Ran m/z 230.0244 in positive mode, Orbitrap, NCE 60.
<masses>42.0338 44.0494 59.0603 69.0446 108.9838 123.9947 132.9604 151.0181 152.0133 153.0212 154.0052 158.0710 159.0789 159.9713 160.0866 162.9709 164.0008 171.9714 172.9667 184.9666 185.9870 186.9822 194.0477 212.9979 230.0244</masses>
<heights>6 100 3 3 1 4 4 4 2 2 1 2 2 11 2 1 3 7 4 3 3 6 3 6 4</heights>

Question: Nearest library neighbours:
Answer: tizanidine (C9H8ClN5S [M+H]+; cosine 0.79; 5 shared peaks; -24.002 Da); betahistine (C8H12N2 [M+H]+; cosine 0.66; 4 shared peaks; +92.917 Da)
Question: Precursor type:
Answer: [M+H]+
Question: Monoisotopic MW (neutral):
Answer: 229.0174
Question: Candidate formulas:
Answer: C10H6F3NS (-0.8 ppm), C9H9Cl2N3 (-1.0 ppm), C5H12NO5PS (-1.1 ppm), C7H5ClFN5O (+2.0 ppm), C7H13ClFNS2 (+4.0 ppm); 10 CHNOPSFCl formulas within 5 ppm
Question: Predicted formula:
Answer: C9H9Cl2N3
Question: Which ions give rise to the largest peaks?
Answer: 212.9979 C9H7Cl2N2+, 186.9822 C7H5Cl2N2+, 171.9714 C7H4Cl2N+, 159.9713 C6H4Cl2N+, 151.0181 C8H6ClN+, 123.9947 C6H3ClN+, 44.0494 C2H6N+, 42.0338 C2H4N+
Question: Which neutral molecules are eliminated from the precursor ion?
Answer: H3N (ammonia) to 212.9979
Question: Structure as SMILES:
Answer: Clc1cccc(Cl)c1NC1=NCCN1
Question: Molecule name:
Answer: clonidine
